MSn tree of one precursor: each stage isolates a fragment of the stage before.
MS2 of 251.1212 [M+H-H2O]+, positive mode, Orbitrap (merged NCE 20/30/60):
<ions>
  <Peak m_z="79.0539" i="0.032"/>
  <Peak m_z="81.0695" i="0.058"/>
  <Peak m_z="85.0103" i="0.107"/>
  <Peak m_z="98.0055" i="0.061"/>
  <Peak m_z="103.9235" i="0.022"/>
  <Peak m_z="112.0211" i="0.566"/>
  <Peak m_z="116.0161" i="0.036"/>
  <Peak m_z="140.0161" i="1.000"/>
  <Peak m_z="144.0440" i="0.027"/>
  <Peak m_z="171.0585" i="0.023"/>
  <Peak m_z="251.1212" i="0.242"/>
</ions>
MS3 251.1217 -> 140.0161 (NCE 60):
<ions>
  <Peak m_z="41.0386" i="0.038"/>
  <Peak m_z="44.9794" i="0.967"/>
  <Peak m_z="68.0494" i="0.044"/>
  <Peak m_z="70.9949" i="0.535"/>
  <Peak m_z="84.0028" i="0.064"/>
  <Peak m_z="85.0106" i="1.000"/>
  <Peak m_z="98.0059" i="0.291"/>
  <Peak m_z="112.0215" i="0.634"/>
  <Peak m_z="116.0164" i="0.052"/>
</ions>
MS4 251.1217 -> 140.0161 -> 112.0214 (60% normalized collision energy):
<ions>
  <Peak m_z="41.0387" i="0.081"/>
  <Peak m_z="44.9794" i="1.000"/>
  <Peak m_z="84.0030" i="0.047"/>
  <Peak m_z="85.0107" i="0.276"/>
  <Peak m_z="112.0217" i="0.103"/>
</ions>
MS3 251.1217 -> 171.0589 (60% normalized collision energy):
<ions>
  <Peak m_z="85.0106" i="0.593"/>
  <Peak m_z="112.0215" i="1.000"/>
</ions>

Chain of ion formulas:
C13H19N2OS+ -(C7H13N)-> C6H6NOS+ -(CO)-> C5H6NS+
C13H19N2OS+ -(C6H8)-> C7H11N2OS+
Molecular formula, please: C13H20N2O2S. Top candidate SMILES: CN(CC1(O)CCCC1)C(=O)CCc1cscn1.
